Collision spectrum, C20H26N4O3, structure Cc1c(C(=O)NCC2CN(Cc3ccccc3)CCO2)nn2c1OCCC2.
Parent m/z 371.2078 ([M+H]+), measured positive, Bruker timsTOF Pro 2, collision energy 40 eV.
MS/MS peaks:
minor (below 5%) at m/z 167.0825, 178.0979, 229.1340.
intermediate (5-30%) at m/z 91.0546, 190.1234.
dominant (above 30% of base peak) at m/z 165.0662.
